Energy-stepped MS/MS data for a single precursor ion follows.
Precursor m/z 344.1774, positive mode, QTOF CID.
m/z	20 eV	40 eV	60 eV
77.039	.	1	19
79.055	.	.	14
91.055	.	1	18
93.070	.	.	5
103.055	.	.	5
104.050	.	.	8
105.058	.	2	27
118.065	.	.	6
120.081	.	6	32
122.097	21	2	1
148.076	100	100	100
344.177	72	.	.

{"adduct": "[M+H]+", "formula": "C19H22FN3O2", "smiles": "CN(C)c1ccc(C(=O)Nc2cc(F)cc(N3CCOCC3)c2)cc1"}
